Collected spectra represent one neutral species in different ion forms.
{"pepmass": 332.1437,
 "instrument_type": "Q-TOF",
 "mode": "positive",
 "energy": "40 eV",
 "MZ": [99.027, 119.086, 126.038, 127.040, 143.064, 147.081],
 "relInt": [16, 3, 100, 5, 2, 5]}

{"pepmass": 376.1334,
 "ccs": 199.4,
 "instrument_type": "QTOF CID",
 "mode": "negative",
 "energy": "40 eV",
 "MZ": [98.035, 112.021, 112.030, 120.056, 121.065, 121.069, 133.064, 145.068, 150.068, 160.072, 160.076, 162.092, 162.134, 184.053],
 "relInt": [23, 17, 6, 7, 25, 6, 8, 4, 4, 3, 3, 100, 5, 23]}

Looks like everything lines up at 331.1364 from 332.1437 as [M+H]+, 331.1352 from 376.1334 as [M+HCOO]- neutral.
{"formula": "C17H21N3O2S", "fragments": "from the [M+H]+ precursor, 147.081 C10H11O+; 126.038 C6H8NS+; 119.086 C9H11+", "smiles": "CCc1cnc(CNC(=O)NC2COc3c(C)cccc3C2)s1"}
